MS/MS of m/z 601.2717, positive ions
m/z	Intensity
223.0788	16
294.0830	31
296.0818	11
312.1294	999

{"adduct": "[2M+Na]+", "formula": "C13H18F3N3O", "instrument": "Bruker timsTOF Pro 2", "collision_energy": "20 eV", "ccs": "229.9"}
